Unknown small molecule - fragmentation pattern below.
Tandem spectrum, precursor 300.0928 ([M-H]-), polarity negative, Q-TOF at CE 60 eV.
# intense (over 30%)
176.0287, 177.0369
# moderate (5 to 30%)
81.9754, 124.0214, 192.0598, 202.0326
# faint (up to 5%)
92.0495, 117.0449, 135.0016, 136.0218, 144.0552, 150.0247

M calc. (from [M-H]-): 300.0928 + 1.0073 = 301.1001 Da
Of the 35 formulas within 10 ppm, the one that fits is C14H15N5OS (+1.1 ppm, RDBE 10).
Candidate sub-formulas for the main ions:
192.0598 C9H10N3S-, loss of C5H4N2O
176.0287 C8H6N3S-, loss of C6H8N2O
Which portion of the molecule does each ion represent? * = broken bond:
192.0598 *Nc1nc(C)nc2sc(CC)cc12
Final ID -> CCc1cc2c(NCc3ccc(=O)[nH]n3)nc(C)nc2s1 | C14H15N5OS
